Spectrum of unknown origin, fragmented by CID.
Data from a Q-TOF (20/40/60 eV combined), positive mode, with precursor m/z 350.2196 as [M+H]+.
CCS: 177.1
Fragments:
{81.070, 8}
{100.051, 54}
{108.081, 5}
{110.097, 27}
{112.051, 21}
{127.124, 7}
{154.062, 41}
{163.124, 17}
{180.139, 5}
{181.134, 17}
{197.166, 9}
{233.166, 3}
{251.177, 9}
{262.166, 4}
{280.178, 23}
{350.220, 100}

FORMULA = C17H27N5O3
SMILES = CCCC(=O)N1CC2CCC(NC(=O)CCn3ncn(C)c3=O)C2C1
